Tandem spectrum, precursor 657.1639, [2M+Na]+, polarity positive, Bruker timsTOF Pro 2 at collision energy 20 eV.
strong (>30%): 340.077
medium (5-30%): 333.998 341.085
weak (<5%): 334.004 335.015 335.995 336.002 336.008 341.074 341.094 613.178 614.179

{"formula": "C14H14F3NO4"}
